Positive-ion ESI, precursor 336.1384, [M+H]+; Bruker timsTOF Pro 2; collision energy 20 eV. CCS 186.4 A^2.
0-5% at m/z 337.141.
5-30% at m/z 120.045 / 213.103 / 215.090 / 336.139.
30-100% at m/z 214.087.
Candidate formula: C16H21N3O3S
Functional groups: amide, benzene ring, alkyne
Annotation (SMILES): O=C(N=S(C)(=O)N(C)C)c1ccc(NC(=O)CCCC#C)cc1
